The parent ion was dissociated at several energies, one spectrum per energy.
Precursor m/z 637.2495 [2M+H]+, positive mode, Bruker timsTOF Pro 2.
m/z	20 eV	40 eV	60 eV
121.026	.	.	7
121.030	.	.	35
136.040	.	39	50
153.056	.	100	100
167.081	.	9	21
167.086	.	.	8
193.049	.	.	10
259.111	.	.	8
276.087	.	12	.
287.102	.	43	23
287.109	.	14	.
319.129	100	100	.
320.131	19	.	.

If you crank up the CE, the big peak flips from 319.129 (C16H19N2O5+) to 153.056 (C8H9O3+).
{"fragments": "319.129 C16H19N2O5+, 287.102 C15H15N2O4+, 153.056 C8H9O3+, 136.040 C7H6NO2+, 121.030 C7H5O2+", "formula": "C16H18N2O5", "smiles": "COC(=O)c1cc(CN(C)C(=O)c2ccc(O)nc2C)oc1C"}
